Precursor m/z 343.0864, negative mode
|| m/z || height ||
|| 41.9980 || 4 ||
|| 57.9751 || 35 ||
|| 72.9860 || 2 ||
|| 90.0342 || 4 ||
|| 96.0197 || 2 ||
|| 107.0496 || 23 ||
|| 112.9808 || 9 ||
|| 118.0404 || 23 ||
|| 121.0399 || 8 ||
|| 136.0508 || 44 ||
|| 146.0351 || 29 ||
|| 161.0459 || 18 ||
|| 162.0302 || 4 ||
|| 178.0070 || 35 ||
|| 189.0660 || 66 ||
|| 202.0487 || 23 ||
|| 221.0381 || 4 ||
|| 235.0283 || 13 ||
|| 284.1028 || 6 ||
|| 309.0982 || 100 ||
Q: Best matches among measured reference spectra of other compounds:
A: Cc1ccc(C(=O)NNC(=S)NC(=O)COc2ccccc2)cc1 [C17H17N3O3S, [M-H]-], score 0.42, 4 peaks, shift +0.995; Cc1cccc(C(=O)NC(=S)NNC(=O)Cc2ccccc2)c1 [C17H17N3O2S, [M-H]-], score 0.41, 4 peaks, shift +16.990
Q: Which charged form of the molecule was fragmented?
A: [M-H]-
Q: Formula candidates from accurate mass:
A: C12H20F3N2O2PS (+0.5 ppm), C17H9FN8 (+0.7 ppm), C16H16N4O3S (-1.8 ppm), C16H19ClF2N2S (+3.3 ppm); 44 CHNOPSFCl formulas within 5 ppm
Q: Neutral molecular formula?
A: C16H16N4O3S
Q: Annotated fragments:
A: 235.0283 C9H7N4O2S-, 178.0070 C7H4N3OS-, 136.0508 C6H6N3O-, 121.0399 C6H5N2O-, 118.0404 C6H4N3-, 112.9808 C3HN2OS-, 107.0496 C7H7O-, 57.9751 CNS-
Q: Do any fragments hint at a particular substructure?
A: 41.9980 = cyanate
Q: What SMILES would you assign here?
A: Cc1cccc(OCC(=O)NC(=S)NNC(=O)c2ccncc2)c1
Q: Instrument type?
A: Orbitrap ID-X
Q: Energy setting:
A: NCE 30%
